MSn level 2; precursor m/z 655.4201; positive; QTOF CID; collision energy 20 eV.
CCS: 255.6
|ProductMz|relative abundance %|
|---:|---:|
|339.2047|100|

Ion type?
[2M+Na]+
Neutral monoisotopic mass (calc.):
316.2151
MolecularFormula:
C19H28N2O2
